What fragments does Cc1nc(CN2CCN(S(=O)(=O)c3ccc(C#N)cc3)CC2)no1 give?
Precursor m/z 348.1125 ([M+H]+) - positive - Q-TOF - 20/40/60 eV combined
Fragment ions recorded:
Ion m/z & norm. int. \\
68.050 & 27 \\
70.065 & 26 \\
83.061 & 69 \\
97.076 & 193 \\
264.081 & 1000 \\
266.078 & 68 \\
348.114 & 65 \\
